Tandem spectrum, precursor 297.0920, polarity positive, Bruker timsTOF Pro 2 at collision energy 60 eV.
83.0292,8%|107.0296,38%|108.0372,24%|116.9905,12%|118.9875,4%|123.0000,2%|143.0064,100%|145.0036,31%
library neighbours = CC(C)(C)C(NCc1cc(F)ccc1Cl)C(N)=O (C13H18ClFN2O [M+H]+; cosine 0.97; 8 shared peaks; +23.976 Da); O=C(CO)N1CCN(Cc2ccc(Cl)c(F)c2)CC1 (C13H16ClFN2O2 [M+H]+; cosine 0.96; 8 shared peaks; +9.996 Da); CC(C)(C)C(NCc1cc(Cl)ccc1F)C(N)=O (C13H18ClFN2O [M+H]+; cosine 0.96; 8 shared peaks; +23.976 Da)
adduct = [M+H]+
formula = C13H14ClFN4O
smiles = n1(Cc2ccc(Cl)cc2F)nc(C(N)=O)nc1CCC
name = 1-[(4-chloro-2-fluorophenyl)methyl]-5-propyl-1H-1,2,4-triazole-3-carboxamide
